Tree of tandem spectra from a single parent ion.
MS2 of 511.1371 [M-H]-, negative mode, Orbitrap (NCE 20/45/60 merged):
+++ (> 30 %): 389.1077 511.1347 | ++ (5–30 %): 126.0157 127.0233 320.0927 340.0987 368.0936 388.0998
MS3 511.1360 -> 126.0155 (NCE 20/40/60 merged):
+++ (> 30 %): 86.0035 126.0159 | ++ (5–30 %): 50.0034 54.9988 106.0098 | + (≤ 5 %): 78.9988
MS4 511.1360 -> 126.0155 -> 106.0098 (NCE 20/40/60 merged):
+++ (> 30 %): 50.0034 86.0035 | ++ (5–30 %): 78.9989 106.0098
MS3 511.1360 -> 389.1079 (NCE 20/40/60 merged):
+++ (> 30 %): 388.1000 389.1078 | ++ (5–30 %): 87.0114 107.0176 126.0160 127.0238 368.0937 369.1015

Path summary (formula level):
C24H21F2N6O3S- -(C18H19N5O3S)-> C6H2F2N- -(FH)-> C6HFN-
Formula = C24H22F2N6O3S
Smiles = CCN(C)S(=O)(=O)Nc1ccc(F)c(C(=O)c2c[nH]c3ncc(-c4cnc(C5CC5)nc4)cc23)c1F
